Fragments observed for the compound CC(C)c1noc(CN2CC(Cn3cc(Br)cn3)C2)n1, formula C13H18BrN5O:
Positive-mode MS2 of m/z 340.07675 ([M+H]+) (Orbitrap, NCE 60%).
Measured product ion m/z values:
(228.01320 999) C8H11BrN3+
(198.98656 493) C7H8BrN2+
(82.06492 461) C5H8N+
(158.95515 445) C4H4BrN2+
(55.05416 312) C4H7+
(55.02900 259) C2H3N2+
(84.05544 200) C3H6N3+
(42.03383 176) C2H4N+
(184.97089 167) C6H6BrN2+
(124.08681 126) C6H10N3+
(171.96300 126) C5H5BrN2+
(145.94725 113) C3H3BrN2+
(199.99442 106) C7H9BrN2+
(80.04929 104) C5H6N+
(67.04150 90) C4H5N+
(119.06018 73) C7H7N2+
